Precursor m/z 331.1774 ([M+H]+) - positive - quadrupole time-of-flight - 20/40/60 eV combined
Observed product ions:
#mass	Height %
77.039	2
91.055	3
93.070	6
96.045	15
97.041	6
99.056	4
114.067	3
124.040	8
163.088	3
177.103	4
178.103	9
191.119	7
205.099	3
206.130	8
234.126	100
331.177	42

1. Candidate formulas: C16H27ClN2O3 (-2.7 ppm), C17H22N4O3 (+2.8 ppm), C17H22F4N2 (-5.4 ppm), C10H19FN10O2 (+7.5 ppm), C10H27FN6OS2 (+8.9 ppm); 37 CHNOPSFCl formulas within 10 ppm
2. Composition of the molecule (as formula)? C17H22N4O3
3. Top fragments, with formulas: 234.126 C12H16N3O2+, 206.130 C11H16N3O+, 191.119 C11H15N2O+, 124.040 C6H6NO2+, 99.056 C4H7N2O+, 97.041 C4H5N2O+, 96.045 C5H6NO+, 93.070 C7H9+
4. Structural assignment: o1c(C)nc(C)c1C(=O)N1CC2CCCC2(c2nnc(CC)o2)C1
